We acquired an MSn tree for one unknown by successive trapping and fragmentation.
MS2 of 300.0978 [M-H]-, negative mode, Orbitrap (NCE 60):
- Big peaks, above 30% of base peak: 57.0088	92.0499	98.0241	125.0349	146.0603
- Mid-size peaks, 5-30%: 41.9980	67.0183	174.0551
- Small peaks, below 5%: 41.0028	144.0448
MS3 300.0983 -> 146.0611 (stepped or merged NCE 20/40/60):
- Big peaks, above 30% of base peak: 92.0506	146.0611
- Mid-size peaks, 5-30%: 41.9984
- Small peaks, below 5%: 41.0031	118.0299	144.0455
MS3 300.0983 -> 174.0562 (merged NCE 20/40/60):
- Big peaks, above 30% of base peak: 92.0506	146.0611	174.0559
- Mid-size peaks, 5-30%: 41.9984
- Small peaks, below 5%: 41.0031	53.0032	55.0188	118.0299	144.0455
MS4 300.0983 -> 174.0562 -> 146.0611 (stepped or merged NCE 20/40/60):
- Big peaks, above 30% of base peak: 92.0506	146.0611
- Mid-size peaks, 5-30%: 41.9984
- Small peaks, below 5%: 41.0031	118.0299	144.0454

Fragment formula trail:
C15H14N3O4- -(C6H6N2O3)-> C9H8NO-
C15H14N3O4- -(C5H6N2O2)-> C10H8NO2- -(CO)-> C9H8NO-
Which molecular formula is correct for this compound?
C15H15N3O4
Any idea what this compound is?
4-[2-(2-furoyl)hydrazino]-4-oxo-N-phenylbutanamide
Tentative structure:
O=C(CCC(=O)Nc1ccccc1)NNC(=O)c1ccco1
